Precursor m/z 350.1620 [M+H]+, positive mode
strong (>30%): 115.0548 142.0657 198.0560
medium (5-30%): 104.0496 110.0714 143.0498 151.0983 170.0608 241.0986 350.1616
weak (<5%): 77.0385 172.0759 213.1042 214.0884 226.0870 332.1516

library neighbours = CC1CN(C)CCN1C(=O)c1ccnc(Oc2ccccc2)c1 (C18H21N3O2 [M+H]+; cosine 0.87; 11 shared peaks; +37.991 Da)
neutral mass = 349.1539
formula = C19H19N5O2
precursor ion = C19H20N5O2+
fragments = 241.0986 C14H13N2O2+; 198.0560 C12H8NO2+; 170.0608 C11H8NO+; 151.0983 C7H11N4+; 142.0657 C10H8N+; 110.0714 C5H8N3+
smiles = CCc1nnc2n1CCN(C(=O)c1ccnc(Oc3ccccc3)c1)C2
instrument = Bruker timsTOF Pro 2
collision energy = 40 eV
ccs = 195.2
